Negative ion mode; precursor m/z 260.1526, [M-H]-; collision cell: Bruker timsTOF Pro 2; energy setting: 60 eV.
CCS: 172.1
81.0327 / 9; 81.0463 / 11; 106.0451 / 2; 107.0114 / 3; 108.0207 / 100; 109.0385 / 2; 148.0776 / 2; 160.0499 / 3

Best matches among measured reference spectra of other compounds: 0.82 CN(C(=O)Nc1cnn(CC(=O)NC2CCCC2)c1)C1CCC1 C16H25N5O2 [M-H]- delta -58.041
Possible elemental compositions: C12H24ClN3O (-3.5 ppm), C13H19N5O (+3.5 ppm), C13H27NS2 (+5.3 ppm); 8 CHNOPSFCl formulas within 10 ppm
Empirical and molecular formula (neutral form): C13H19N5O
Formula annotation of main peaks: 108.0207 C4H2N3O-, 107.0114 C4HN3O-, 81.0463 C4H5N2-
What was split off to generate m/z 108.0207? C9H16N2
Which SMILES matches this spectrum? Cc1cnn(CC(=O)Nc2cnn(C(C)(C)C)c2)c1
